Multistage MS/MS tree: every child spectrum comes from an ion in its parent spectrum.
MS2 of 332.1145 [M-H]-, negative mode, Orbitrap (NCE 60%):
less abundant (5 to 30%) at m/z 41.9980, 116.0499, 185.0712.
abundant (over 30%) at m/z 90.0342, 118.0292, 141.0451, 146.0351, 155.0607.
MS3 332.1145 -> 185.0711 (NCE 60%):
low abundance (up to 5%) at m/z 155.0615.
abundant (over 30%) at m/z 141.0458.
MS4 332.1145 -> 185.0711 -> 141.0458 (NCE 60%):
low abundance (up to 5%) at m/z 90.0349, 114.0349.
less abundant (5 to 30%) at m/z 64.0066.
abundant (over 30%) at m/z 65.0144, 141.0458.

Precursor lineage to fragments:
C18H14N5O2- -(C7H5N3O)-> C11H9N2O- -(C2H4O)-> C9H5N2-
Formula	C18H15N5O2
Smiles	O=C(NCCn1nnc2ccccc2c1=O)c1c[nH]c2ccccc12
